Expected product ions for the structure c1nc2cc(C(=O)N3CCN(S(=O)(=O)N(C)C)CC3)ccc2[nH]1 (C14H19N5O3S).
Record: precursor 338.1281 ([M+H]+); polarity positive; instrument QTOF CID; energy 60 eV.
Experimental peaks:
strong (over 30%) | 117.045 118.053 145.040
medium (5 to 30%) | 90.034 132.069 145.051
weak (up to 5%) | 85.077 131.061
